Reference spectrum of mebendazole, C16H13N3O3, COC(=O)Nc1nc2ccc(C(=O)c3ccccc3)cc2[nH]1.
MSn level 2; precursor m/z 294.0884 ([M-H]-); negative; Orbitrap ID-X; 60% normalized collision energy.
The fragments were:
129.033 ... 10 "C7H3N3-"; 133.027 ... 10; 157.027 ... 62 "C8H3N3O-"; 262.061 ... 100 "C15H8N3O2-".
